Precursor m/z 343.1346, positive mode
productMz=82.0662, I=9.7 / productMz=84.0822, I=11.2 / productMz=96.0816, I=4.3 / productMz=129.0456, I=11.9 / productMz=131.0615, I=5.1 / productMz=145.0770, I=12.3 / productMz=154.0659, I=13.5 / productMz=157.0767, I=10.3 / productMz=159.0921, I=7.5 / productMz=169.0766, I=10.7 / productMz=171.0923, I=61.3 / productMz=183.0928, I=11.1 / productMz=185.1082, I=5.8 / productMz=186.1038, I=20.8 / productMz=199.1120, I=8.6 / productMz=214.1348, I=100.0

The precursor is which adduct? [M+H]+. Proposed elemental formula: C16H18N6OS. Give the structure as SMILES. N#Cc1ccccc1N1CCCN(CC(=O)Nc2nncs2)CC1. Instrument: Bruker timsTOF Pro 2. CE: 40 eV. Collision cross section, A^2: 177.2.
